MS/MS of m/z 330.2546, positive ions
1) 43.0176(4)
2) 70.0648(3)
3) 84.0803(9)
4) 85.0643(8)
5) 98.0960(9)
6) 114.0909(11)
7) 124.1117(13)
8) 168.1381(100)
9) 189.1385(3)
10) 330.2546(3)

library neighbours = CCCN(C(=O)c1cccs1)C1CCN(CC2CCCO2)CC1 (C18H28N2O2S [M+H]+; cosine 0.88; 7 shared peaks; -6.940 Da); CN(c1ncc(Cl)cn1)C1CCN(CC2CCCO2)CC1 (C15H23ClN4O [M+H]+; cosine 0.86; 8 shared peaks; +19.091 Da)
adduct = [M+H]+
neutral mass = 329.2467
candidate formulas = C17H32FN3O2 (-1.6 ppm), C20H31N3O (+1.9 ppm), C10H29F2N9O (+3.1 ppm), C18H36NO2P (-3.2 ppm), C19H36ClNO (-3.7 ppm)
formula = C20H31N3O
fragments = 168.1381 C10H18NO+, 124.1117 C8H14N+, 114.0909 C6H12NO+, 98.0960 C6H12N+, 84.0803 C5H10N+
smiles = C1CN(C2CCN(CC3CCCO3)CC2)CCN1c1ccccc1
instrument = Orbitrap ID-X
collision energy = NCE 45
